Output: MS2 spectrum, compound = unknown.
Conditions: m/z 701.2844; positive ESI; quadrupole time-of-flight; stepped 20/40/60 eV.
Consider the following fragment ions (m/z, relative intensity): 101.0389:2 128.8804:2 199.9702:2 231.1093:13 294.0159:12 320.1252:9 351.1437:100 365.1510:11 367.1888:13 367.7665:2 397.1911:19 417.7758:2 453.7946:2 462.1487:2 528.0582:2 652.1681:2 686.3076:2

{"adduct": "[2M+H]+", "formula": "C19H18N4O3", "smiles": "COC(=O)c1cccc(NC(=O)c2cnn(-c3ccccn3)c2C)c1C"}
